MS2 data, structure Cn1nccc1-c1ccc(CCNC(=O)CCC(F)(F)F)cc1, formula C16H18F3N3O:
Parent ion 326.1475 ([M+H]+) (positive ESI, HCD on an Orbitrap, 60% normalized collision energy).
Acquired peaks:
30-100% at m/z 185.107 [C12H13N2+] / 172.099 [C11H12N2+] / 157.076 [C10H9N2+] / 144.081 [C10H10N+].
5-30% at m/z 170.084 [C11H10N2+] / 158.096 [C11H12N+] / 143.073 [C10H9N+] / 130.065 [C9H8N+] / 117.069.
